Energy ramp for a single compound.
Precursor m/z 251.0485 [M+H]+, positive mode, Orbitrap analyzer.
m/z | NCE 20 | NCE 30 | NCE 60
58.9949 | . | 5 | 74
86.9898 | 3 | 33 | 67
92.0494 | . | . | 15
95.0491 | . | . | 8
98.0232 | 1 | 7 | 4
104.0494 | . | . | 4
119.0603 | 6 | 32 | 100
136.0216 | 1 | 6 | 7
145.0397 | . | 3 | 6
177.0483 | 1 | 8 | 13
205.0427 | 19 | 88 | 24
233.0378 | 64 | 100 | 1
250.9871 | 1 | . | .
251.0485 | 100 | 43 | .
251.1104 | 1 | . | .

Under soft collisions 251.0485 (C11H11N2O3S+) leads; under hard collisions 119.0603 (C7H7N2+) leads.
Question: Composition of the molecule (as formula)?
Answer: C11H10N2O3S
Question: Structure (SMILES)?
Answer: O=C(O)CC1SC(Nc2ccccc2)=NC1=O
